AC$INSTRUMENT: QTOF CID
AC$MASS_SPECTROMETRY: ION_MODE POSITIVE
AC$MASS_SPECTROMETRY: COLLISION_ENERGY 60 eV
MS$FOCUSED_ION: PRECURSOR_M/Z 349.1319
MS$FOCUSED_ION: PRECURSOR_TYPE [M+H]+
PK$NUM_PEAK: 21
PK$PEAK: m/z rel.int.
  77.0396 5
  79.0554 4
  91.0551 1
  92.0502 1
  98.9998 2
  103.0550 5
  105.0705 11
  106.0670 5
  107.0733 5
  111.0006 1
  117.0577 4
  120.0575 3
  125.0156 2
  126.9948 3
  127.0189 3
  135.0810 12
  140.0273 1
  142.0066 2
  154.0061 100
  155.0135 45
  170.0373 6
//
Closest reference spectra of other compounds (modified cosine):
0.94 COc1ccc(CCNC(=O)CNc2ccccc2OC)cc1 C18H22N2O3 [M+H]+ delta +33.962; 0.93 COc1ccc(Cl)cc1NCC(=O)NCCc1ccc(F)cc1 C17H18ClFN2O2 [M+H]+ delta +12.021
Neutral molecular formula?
C18H21ClN2O3
Peaks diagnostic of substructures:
77.0396 = phenyl
Best-matching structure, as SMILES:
COc1ccc(CCNC(=O)CNc2cc(Cl)ccc2OC)cc1
